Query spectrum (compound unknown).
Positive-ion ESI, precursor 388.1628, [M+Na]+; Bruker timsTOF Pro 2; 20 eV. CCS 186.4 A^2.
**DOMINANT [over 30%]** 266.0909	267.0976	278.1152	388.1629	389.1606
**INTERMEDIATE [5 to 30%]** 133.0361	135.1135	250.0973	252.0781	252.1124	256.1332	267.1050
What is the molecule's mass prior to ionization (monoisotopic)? 365.1739. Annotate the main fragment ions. 278.1152 C16H17NNaO2+, 256.1332 C16H18NO2+, 133.0361 C5H6N2NaO+. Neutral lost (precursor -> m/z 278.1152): C5H6N2O. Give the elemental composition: C21H23N3O3. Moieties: methoxy; aniline nitrogen; benzene ring. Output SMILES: COc1cccc(COc2cccc(NCc3noc(C4CC4)n3)c2C)c1.
